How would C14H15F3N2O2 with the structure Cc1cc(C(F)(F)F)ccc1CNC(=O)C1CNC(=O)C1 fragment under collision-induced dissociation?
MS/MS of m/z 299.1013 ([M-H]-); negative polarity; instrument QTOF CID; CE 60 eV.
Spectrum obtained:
96.008 69
98.025 999
127.052 100
159.042 34
159.045 46
CCS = 169.3
